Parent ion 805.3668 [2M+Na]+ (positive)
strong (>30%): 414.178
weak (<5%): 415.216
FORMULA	C23H25N3O3
PRECURSOR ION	C46H50N6NaO6+
FRAGMENTS	414.178 C23H25N3NaO3+
INSTRUMENT	Bruker timsTOF Pro 2
COLLISION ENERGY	20 eV
CCS	282.5
